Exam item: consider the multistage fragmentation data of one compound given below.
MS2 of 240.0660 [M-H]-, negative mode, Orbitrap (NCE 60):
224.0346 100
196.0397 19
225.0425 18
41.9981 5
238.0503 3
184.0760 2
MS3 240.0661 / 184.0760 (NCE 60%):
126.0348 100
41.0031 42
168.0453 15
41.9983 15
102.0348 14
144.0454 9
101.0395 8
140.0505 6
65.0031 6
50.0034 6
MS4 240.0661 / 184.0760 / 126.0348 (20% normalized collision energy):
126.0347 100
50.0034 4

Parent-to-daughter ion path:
C14H10NO3-, minus C2O2 gives C12H10NO-, minus C3H6O gives C9H4N-
formula: C14H11NO3
smiles: CC1(C)C(=O)NC2=C1C(=O)C(=O)c1ccccc12
